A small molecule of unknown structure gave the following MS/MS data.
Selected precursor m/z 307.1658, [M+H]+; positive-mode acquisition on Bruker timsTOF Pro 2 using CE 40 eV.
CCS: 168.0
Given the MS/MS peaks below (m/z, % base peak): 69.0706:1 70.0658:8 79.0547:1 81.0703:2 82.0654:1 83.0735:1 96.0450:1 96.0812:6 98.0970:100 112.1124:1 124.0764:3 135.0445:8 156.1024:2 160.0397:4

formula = C16H22N2O4
smiles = COC1(C)CCCN(C(=O)NCc2cccc(C(=O)O)c2)C1
